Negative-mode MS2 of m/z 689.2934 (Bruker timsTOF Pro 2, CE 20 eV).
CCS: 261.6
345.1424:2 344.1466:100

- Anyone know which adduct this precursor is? [2M-H]-
- Elemental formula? C18H23N3O2S
